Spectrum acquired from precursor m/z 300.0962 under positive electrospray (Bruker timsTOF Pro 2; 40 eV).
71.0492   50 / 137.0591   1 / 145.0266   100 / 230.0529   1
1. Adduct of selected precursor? [M+H]+
2. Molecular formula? C13H12F3N3O2
3. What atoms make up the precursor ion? C13H13F3N3O2+
4. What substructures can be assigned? benzene ring; aryl fluoride
5. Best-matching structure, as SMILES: Fc1cc(CNc2nnc(C3CCCO3)o2)cc(F)c1F
